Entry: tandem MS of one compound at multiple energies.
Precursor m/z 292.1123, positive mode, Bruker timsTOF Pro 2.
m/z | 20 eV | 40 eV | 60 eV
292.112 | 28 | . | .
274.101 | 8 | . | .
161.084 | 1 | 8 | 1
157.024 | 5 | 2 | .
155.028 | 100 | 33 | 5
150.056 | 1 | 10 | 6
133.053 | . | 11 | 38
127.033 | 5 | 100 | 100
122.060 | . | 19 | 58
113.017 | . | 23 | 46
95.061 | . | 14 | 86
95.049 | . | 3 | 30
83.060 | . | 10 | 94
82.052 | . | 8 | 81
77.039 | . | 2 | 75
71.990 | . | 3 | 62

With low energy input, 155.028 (C6H7N2OS+) is the prominent product ion; with high energy input, 127.033 (C5H7N2S+) is.
Q: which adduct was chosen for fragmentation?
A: [M+H]+
Q: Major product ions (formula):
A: 155.028 C6H7N2OS+, 150.056 C8H8NO2+, 133.053 C8H7NO+, 127.033 C5H7N2S+, 122.060 C7H8NO+, 113.017 C4H5N2S+, 95.049 C6H7O+, 83.060 C4H7N2+
Q: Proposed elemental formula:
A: C14H17N3O2S
Q: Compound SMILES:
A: CCOc1ccc(NC(=O)CSc2nccn2C)cc1
